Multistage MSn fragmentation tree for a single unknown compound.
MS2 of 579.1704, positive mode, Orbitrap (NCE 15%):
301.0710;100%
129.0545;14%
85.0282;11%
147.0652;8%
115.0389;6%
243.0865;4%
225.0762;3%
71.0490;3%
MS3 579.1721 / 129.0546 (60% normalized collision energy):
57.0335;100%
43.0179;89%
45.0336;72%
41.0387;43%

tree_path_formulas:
C27H31O14+, minus C21H22O11 gives C6H9O3+
1. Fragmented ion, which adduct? [M+H]+
2. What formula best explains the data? C27H30O14
3. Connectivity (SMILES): COc1cc(O)c2c(=O)c(OC3OC(CO)C(O)C3OC3OC(C)C(O)C(O)C3O)c(-c3ccc(O)cc3)oc2c1
